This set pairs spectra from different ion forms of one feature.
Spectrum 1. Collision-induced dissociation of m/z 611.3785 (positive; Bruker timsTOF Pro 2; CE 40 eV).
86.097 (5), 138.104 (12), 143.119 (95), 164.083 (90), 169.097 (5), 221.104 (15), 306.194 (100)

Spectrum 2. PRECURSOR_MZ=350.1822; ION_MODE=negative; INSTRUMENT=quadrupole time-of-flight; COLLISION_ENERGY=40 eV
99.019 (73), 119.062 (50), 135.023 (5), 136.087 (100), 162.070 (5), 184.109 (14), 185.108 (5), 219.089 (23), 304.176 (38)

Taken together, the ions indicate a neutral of 305.1856 from 611.3785 as [2M+H]+, 305.1840 from 350.1822 as [M+HCOO]-.
Formula	C15H23N5O2
Fragments	from the [M+HCOO]- precursor, 304.176 C15H22N5O2-, 219.089 C10H11N4O2-, 136.087 C7H10N3-, 119.062 C7H7N2-, 99.019 C3H3N2O2-
Smiles	O=C(NCC(=O)N1CCCCC1)NC1CCc2[nH]cnc2C1
